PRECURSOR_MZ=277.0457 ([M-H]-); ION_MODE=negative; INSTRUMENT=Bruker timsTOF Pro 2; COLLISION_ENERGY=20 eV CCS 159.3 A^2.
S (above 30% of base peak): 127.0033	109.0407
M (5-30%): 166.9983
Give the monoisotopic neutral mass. 278.0525. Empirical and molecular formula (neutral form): C13H11FN2O2S. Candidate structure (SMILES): O=C(CSc1ccc(F)cc1)Nc1ncccc1O.
